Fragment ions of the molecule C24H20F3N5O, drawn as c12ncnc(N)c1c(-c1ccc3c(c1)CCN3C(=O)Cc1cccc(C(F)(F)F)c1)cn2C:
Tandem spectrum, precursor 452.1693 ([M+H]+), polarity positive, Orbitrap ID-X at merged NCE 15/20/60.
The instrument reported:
dominant: m/z 264.1246 238.1216 452.1690 249.1138 266.1403
intermediate: m/z 265.1324 159.0417 222.1029
